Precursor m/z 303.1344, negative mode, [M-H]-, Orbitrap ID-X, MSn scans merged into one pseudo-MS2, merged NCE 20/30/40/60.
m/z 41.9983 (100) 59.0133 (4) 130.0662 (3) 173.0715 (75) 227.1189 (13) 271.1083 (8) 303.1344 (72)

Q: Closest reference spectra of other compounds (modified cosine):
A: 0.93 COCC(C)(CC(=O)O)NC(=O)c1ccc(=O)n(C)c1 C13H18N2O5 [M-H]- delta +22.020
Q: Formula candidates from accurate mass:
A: C16H20N2O4 (-2.1 ppm), C17H21FN2S (+2.4 ppm), C8H22ClFN6O3 (-3.0 ppm), C7H19F3N8S (+3.7 ppm), C15H23F2O2P (+4.3 ppm); 15 CHNOPSFCl formulas within 5 ppm
Q: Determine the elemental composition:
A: C16H20N2O4
Q: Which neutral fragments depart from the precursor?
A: CH4O (methanol) to 271.1083
Q: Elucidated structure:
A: c12ccn(C)c1cccc2C(=O)NC(C)(COC)CC(=O)O
